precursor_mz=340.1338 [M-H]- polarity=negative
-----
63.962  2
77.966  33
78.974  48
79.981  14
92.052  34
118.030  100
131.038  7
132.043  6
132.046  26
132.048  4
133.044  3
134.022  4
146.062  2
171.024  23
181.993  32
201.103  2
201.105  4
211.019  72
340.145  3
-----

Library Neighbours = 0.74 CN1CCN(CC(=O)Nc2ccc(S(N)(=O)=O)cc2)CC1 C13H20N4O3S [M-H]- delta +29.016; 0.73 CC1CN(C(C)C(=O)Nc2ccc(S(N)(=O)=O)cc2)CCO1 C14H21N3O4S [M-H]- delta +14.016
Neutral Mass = 341.1409
Formula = C15H23N3O4S
Fragments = 211.019 C8H7N2O3S-; 118.030 C7H4NO-; 78.974 HNO2S-
Smiles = CCC1(C)COCCN1CC(=O)Nc1ccc(S(N)(=O)=O)cc1
Instrument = Bruker timsTOF Pro 2
Collision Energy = 60 eV
Ccs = 186.7
